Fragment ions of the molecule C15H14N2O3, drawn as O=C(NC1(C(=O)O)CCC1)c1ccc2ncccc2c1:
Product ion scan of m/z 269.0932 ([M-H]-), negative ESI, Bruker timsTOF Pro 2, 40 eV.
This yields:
large: 128.051 [C9H6N-] / 197.072 [C12H9N2O-]. medium: 170.061 / 182.049 [C11H6N2O-]. small: 130.067 [C9H8N-].
Ion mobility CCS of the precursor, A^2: 169.1
